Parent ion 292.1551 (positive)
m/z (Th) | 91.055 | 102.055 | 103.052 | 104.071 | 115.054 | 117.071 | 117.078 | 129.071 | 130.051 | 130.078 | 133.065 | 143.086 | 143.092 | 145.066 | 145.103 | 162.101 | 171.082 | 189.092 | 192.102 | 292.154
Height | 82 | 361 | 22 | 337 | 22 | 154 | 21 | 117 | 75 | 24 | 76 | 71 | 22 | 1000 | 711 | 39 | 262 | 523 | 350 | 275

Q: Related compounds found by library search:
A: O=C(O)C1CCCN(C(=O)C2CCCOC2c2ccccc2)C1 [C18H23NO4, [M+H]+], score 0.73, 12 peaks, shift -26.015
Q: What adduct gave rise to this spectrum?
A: [M+H]+
Q: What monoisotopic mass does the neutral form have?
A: 291.1471
Q: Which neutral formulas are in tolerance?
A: C16H21NO4 (+2.6 ppm), C6H20ClF2N9 (-6.9 ppm), C17H22FNS (+7.3 ppm); 18 CHNOPSFCl formulas within 10 ppm
Q: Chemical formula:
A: C16H21NO4
Q: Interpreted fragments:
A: 192.102 C11H14NO2+; 189.092 C12H13O2+; 171.082 C12H11O+; 145.103 C11H13+; 145.066 C10H9O+; 117.071 C9H9+; 104.071 C4H10NO2+; 102.055 C4H8NO2+
Q: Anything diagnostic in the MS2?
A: 91.055 = benzyl/tropylium
Q: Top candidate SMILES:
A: CCN(CC(=O)O)C(=O)C1CCCOC1c1ccccc1
Q: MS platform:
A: Bruker timsTOF Pro 2
Q: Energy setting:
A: 20 eV
